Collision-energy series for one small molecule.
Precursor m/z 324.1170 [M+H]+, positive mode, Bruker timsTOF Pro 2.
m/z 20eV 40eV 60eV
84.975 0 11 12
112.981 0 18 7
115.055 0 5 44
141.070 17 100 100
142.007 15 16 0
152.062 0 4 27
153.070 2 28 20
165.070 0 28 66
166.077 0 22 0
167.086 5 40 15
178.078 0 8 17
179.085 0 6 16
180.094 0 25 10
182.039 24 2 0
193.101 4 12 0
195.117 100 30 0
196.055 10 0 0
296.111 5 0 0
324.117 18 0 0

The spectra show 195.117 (C15H15+) as the strongest signal at low energy, with 141.070 (C11H9+) taking its place at high energy.
Formula	C18H17N3OS
Smiles	O=C(c1csnn1)N1CCCC1Cc1cccc2ccccc12
